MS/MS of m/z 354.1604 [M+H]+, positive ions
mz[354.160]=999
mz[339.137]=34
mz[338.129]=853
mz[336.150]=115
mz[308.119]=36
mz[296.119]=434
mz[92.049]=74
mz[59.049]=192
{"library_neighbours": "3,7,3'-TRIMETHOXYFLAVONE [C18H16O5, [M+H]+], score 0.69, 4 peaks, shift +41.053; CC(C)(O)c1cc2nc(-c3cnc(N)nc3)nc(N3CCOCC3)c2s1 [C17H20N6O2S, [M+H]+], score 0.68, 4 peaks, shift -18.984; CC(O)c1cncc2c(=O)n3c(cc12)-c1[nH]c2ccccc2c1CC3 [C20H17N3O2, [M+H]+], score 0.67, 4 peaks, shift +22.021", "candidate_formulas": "C15H21ClFN7 (+0.1 ppm), C17H24ClF4N (-0.6 ppm), C23H19N3O (+0.9 ppm), C22H24ClNO (-4.3 ppm); 28 CHNOPSFCl formulas within 5 ppm", "formula": "C23H19N3O", "fragments": "339.137 C22H17N3O+, 338.129 C22H16N3O+, 336.150 C23H18N3+, 308.119 C21H14N3+, 296.119 C20H14N3+, 59.049 C3H7O+", "neutral_losses": "CH3 (a methyl radical) to 339.137; H2O (water) to 336.150", "smiles": "CC(C)(O)c1ccc2c(c1)ncn2-c1cccc(-c2ccccc2C#N)c1", "instrument": "Orbitrap ID-X", "collision_energy": "merged NCE 20/60"}
